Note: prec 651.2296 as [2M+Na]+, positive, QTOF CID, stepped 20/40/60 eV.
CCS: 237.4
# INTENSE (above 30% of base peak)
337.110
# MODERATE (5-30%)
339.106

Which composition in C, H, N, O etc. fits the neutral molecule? C15H20ClFN2O2
